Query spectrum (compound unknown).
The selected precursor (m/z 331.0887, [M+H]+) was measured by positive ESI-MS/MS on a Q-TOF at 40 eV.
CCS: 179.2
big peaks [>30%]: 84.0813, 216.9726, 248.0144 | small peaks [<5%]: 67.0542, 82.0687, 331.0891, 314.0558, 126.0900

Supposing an [M+H]+ ion, M works out to 331.0887 - 1.0073 = 330.0814 Da.
Mass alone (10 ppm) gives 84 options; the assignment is C14H19ClN2O3S, error +2.8 ppm, RDBE 6.
Subformula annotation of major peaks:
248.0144 C9H11ClNO3S+, loss of C5H9N
216.9726 C8H6ClO3S+, loss of C6H14N2
84.0813 C5H10N+, loss of C9H10ClNO3S; tetrahydropyridinium (piperidine type)
Which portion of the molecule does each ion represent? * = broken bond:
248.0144 *N(C)C(=O)c1cc(S(C)(=O)=O)ccc1Cl
216.9726 *C(=O)c1cc(S(C)(=O)=O)ccc1Cl
84.0813 *C1CCNCC1
What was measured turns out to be CN(C(=O)c1cc(S(C)(=O)=O)ccc1Cl)C1CCNCC1, i.e. C14H19ClN2O3S.
